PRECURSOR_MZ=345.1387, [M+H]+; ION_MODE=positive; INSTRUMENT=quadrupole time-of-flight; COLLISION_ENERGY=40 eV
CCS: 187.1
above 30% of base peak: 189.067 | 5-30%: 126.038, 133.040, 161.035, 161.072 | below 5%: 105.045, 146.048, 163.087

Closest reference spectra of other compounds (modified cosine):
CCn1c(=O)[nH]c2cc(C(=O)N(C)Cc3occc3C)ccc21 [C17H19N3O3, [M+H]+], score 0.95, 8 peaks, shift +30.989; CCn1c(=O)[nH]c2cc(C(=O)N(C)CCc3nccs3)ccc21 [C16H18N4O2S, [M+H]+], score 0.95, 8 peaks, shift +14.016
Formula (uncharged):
C17H20N4O2S
Parent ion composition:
C17H21N4O2S+
Formula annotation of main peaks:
189.067 C10H9N2O2+, 161.072 C9H9N2O+, 161.035 C8H5N2O2+, 133.040 C7H5N2O+, 126.038 C6H8NS+
Annotated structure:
CCn1c(=O)[nH]c2cc(C(=O)N(C)CCc3nc(C)cs3)ccc21
